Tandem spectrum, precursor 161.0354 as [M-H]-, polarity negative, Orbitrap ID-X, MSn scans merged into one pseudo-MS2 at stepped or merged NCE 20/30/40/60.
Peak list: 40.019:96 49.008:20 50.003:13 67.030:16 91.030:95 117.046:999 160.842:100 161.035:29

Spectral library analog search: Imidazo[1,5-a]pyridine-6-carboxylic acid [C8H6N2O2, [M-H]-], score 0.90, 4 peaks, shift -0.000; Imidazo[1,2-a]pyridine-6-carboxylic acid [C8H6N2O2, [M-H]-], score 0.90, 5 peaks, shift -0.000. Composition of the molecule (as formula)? C8H6N2O2. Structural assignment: O=C(O)c1cccc2nccn12.
